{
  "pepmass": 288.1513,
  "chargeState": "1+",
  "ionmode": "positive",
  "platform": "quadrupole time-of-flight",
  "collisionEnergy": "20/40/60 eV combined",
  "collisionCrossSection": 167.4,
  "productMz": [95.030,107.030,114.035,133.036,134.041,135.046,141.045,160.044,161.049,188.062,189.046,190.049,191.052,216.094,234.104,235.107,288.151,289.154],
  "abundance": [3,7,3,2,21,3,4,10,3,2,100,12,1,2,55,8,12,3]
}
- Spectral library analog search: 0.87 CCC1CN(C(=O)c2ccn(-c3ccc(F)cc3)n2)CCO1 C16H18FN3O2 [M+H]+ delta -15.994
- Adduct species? [M+H]+
- Give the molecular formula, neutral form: C16H18FN3O
- Can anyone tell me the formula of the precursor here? C16H19FN3O+
- Annotate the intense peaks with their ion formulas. 234.104 C12H13FN3O+; 189.046 C10H6FN2O+; 160.044 C9H5FN2+; 95.030 C6H4F+
- Identify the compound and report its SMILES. CCN(C(=O)c1ccn(-c2cccc(F)c2)n1)C1CCC1
